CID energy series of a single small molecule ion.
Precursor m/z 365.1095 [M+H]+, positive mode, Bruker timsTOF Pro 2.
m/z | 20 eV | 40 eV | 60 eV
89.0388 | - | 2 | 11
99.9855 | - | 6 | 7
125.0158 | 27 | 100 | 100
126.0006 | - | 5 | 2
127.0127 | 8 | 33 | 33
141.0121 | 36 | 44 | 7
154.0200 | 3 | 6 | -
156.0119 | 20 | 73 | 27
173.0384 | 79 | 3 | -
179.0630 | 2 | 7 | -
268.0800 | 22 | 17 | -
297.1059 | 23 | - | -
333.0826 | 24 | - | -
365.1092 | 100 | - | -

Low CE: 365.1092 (C18H22ClN2O2S+) most intense. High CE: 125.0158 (C7H6Cl+) most intense.
formula	C18H21ClN2O2S
smiles	COCc1nc(C(=O)NCC2(c3ccc(Cl)cc3)CCCC2)cs1
name	N-{[1-(4-chlorophenyl)cyclopentyl]methyl}-2-(methoxymethyl)-1,3-thiazole-4-carboxamide
